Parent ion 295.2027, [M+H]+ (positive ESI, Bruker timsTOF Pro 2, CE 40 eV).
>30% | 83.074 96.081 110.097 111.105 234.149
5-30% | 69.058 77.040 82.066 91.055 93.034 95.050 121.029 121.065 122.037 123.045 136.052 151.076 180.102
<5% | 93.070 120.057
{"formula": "C16H26N2O3", "smiles": "c1ccc(OCCN2CCCC(NCCO)C2)c(OC)c1"}
